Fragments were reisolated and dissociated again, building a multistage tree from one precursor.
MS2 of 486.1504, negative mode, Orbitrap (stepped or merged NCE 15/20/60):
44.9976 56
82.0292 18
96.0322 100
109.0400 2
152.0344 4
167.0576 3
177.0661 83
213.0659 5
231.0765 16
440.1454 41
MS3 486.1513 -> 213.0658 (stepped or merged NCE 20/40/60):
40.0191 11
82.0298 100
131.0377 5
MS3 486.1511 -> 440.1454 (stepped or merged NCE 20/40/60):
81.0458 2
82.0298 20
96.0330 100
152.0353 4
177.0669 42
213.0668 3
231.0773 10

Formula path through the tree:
C23H24N3O9- -(C11H15NO7)-> C12H9N2O2-
C23H24N3O9- -(CH2O2)-> C22H22N3O7-
Which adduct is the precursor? [M+HCOO]-
Proposed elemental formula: C22H23N3O7
SMILES: C12C(=O)N(c3cc(C)on3)CC13C=CC(O3)C2C(=O)Nc1cc(OC)c(OC)c(OC)c1
